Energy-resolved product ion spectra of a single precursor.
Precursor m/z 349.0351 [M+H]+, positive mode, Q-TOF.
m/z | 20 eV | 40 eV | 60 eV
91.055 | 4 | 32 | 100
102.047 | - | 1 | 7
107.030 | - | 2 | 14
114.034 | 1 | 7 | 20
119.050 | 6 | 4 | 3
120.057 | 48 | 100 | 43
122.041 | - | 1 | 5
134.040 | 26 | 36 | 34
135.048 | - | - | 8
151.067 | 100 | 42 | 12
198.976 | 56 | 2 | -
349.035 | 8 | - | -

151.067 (C8H8FN2+) rules the low-energy spectrum, and 91.055 (C7H7+) rules the high-energy one.
Which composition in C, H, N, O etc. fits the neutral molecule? C16H14BrFN2O. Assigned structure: N#Cc1cc(CNC(CO)c2cccc(Br)c2)ccc1F. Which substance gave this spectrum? 5-({[1-(3-bromophenyl)-2-hydroxyethyl]amino}methyl)-2-fluorobenzonitrile.
